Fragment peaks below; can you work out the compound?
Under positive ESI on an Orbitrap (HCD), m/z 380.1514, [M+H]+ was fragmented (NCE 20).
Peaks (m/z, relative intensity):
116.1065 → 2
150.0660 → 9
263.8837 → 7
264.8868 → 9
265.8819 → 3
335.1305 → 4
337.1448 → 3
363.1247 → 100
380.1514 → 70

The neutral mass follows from [M+H]+ as 380.1514 - 1.0073 = 379.1441 Da.
Of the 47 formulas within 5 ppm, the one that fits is C20H18FN5O2 (-0.9 ppm, RDBE 14).
Diagnostic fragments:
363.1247 C20H16FN4O2+, loss of ammonia (H3N)
335.1305 C19H16FN4O+, loss of formamide (or NH3 + CO) (CH3NO)
150.0660 C7H8N3O+, loss of C13H11FN2O
For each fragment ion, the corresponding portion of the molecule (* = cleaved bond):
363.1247 *c1nc(C)c2c(n1)CC(c1ccc(F)cc1-c1cccc(OC)n1)NC2=O
335.1305 *c1c(C)nc(N)nc1CC(*)c1ccc(F)cc1-c1cccc(OC)n1
150.0660 *Cc1nc(N)nc(C)c1C(*)=O
Q: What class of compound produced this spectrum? Organoheterocyclic compounds > Pyridines and derivatives > Phenylpyridines
The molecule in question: NVP-HSP990 (C20H18FN5O2), SMILES COc1cccc(-c2cc(F)ccc2C2Cc3nc(N)nc(C)c3C(=O)N2)n1.
